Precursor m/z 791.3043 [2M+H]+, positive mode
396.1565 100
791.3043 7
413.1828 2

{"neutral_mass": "395.1481", "formula": "C21H21N3O5", "instrument": "Bruker timsTOF Pro 2", "collision_energy": "20 eV", "ccs": "265.0"}
